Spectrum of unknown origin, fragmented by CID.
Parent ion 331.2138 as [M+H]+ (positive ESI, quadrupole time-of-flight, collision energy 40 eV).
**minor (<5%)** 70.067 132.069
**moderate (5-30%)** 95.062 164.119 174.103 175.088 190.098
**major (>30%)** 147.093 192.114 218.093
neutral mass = 330.2056
precursor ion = C18H27N4O2+
fragments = 218.093 C11H12N3O2+, 192.114 C10H14N3O+, 190.098 C10H12N3O+, 175.088 C10H11N2O+, 174.103 C10H12N3+, 164.119 C9H14N3+, 147.093 C9H11N2+, 95.062 C5H7N2+
formula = C18H26N4O2
rdbe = 8
groups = lactam, urea, pyridine
smiles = N(C(=O)NC1CCCN(c2cccnc2)C1=O)C1CCCC(C)C1
